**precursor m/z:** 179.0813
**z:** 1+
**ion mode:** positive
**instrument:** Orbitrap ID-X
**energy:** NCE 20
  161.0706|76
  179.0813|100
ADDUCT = [M+H]+
FORMULA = C9H10N2O2
GROUPS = carboxylic acid, pyridine
SMILES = Nc1ncc2c(c1C(=O)O)CCC2
